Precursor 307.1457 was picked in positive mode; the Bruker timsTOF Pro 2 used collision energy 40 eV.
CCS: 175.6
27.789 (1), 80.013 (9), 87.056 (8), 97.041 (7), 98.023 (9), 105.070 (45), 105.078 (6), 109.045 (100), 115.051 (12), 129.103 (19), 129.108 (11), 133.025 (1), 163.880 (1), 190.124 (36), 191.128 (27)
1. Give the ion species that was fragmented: [M+H-NH3]+
2. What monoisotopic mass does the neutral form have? 323.1645
3. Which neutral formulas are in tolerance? C16H22FN3O3 (+1.4 ppm), C14H22ClN7 (+7.6 ppm), C13H26FN3O3S (-9.0 ppm), C12H18FN9O (+9.7 ppm); 28 CHNOPSFCl formulas within 10 ppm
4. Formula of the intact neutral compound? C16H22FN3O3
5. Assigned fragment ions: 129.103 C6H13N2O+; 115.051 C4H7N2O2+; 109.045 C7H6F+; 98.023 C4H4NO2+; 80.013 C4H2NO+
6. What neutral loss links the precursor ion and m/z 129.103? C10H7FO2
7. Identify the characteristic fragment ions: 109.045 = fluorobenzyl
8. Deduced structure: CCC(C)NC(=O)C(CC(N)=O)NC(=O)Cc1cccc(F)c1
